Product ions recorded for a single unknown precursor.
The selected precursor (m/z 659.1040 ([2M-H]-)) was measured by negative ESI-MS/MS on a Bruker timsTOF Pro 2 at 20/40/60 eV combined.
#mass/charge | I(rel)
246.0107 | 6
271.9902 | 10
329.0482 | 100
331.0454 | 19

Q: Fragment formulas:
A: 329.0482 C12H14ClN4O3S-; 271.9902 C9H7ClN3O3S-; 246.0107 C8H9ClN3O2S-
Q: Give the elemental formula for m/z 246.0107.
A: C8H9ClN3O2S-
Q: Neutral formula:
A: C12H15ClN4O3S
Q: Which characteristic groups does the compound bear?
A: amide; urea; pyrrolidine; aryl chloride
Q: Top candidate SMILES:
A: O=C(NC1CC1)NC1CCN(C(=O)c2snc(O)c2Cl)C1
